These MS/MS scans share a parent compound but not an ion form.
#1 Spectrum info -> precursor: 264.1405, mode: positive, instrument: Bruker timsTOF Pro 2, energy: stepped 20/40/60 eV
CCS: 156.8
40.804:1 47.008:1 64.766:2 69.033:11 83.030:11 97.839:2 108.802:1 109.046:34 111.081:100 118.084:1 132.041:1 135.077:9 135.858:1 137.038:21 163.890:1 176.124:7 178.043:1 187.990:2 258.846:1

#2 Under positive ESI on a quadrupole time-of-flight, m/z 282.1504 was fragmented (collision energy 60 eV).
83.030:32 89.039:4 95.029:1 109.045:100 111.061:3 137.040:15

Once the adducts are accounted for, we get 281.1438 from 264.1405 as [M+H-H2O]+, 281.1431 from 282.1504 as [M+H]+.
1. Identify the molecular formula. C15H20FNO3
2. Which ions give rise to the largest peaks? from the [M+H-H2O]+ precursor, 111.081 C7H11O+, 109.046 C7H6F+, 69.033 C4H5O+
3. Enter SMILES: CCC(CC)(CC(=O)O)NC(=O)c1ccc(F)cc1C
